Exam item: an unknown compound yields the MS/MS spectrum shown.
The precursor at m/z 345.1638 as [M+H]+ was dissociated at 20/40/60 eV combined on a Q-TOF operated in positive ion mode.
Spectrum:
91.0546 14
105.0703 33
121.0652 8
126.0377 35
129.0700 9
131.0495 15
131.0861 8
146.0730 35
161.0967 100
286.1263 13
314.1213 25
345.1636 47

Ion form [M+H]+; neutral M computed as 345.1638 - 1.0073 = 344.1565.
Elemental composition C19H24N2O2S (+2.0 ppm, RDBE 9), picked from 64 formulas within 10 ppm.
Subformula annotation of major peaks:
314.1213 C18H20NO2S+, loss of methylamine (CH5N)
161.0967 C11H13O+, loss of C8H12N2OS
146.0730 C10H10O+, loss of C9H15N2OS
131.0495 C9H7O+, loss of C10H18N2OS
126.0377 C6H8NS+, loss of C13H17NO2
105.0703 C8H9+, loss of C11H16N2O2S
91.0546 C7H7+, loss of C12H18N2O2S
Rough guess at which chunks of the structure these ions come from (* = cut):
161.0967 *C1(c2ccc(C)c(OC)c2)CC1
126.0377 *Cc1csc(CC)n1
91.0546 *c1ccc(C)c(*)c1
Taken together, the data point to CCc1nc(CN(C)C(=O)C2(c3ccc(C)c(OC)c3)CC2)cs1 (C19H24N2O2S).
